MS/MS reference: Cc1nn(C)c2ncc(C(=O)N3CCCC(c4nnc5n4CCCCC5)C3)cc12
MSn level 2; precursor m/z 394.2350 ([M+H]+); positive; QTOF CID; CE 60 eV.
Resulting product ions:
strong (>30%): 146.072 [C8H8N3+] 174.067 [C9H8N3O+]
medium (5-30%): 119.061 [C7H7N2+]
weak (<5%): 92.050 [C6H6N+] 105.045 [C6H5N2+] 118.046
